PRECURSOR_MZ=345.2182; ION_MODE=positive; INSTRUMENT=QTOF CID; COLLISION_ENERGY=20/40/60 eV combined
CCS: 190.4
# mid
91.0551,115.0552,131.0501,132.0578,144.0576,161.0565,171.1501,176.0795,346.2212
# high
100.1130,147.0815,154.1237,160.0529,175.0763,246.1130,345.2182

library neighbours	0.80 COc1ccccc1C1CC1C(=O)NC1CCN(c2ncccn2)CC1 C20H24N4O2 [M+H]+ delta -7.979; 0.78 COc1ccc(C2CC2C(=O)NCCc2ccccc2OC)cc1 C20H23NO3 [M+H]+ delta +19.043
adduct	[M+H]+
candidate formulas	C15H31F3N2OS (0.0 ppm), C20H28N2O3 (+2.7 ppm), C17H32ClF3O (+4.5 ppm), C17H29F5O (-8.5 ppm), C17H30ClFN4 (-9.8 ppm); 27 CHNOPSFCl formulas within 10 ppm
formula	C20H28N2O3
fragments	175.0763 C11H11O2+; 160.0529 C10H8O2+; 100.1130 C6H14N+
smiles	COc1ccccc1C1CC1C(=O)NCCC(=O)N1CCCCCC1
name	N-[3-(azepan-1-yl)-3-oxopropyl]-2-(2-methoxyphenyl)cyclopropane-1-carboxamide
